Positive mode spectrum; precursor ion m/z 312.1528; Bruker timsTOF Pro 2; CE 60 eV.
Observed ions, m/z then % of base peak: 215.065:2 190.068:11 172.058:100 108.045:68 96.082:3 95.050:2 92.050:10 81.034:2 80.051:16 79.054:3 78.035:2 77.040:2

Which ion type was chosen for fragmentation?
[M+H]+
Calc. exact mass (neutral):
311.1445
Suggest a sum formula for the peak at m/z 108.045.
C6H6NO+
Neutral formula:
C15H19F2N3O2
Please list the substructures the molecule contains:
urea; pyridine
In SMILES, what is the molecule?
C=C1CCN(C(=O)NCc2cc(OCC(F)F)ccn2)CC1
